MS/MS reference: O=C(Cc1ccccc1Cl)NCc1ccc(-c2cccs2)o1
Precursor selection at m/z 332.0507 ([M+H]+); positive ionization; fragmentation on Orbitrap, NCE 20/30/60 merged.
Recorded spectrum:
163.021 -> 100 = C9H7OS+;
91.054 -> 20 = C7H7+;
135.026 -> 14 = C8H7S+;
110.990 -> 9;
134.018 -> 4 = C8H6S+;
178.032 -> 3 = C9H8NOS+
